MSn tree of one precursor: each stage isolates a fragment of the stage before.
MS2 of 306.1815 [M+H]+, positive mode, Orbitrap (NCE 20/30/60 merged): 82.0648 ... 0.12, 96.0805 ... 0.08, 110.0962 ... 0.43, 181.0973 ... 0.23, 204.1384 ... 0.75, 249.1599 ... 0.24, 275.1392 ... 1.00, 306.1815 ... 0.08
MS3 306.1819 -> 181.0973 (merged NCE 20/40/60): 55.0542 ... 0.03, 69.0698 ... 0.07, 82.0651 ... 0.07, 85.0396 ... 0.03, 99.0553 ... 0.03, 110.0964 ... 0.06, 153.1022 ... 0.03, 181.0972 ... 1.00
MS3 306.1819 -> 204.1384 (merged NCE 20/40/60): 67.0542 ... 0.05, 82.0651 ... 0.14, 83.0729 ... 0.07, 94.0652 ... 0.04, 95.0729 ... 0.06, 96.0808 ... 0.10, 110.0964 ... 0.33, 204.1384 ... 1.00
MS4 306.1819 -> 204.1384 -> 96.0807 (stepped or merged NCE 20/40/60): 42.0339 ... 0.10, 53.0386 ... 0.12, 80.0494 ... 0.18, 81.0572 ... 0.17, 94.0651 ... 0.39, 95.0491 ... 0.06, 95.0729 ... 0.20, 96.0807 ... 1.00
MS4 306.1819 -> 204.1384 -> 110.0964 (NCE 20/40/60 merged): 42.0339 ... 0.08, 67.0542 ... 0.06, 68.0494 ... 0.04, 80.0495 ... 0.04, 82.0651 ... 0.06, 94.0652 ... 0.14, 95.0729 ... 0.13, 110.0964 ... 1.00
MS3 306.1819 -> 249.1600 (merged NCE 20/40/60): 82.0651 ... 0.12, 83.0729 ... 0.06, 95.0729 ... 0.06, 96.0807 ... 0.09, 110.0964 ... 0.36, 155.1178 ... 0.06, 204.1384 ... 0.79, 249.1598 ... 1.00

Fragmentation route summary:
C16H24N3O3+ -(C7H11NO)-> C9H13N2O2+
C16H24N3O3+ -(C3H6N2O2)-> C13H18NO+ -(C7H8O)-> C6H10N+
C16H24N3O3+ -(C3H6N2O2)-> C13H18NO+ -(C6H6O)-> C7H12N+
C16H24N3O3+ -(C2H3NO)-> C14H21N2O2+
Formula	C16H23N3O3
Smiles	CNC(=O)NC(=O)CN1CCC(COc2ccccc2)CC1
